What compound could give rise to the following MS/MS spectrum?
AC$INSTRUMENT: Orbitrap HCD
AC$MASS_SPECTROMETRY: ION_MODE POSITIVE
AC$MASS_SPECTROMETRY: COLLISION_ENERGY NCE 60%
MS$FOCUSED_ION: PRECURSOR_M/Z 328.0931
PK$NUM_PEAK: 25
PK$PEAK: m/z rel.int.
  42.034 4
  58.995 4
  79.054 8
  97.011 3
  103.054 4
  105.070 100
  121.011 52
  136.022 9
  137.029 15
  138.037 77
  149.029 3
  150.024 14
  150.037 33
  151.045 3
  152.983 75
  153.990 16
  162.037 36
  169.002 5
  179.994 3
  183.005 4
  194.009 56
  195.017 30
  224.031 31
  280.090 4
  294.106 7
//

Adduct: [M+H]+
Elemental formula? C17H17N3S2
Structure, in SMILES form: Cc1nc(C)c(-c2ccc(SCc3ccccc3C)nn2)s1
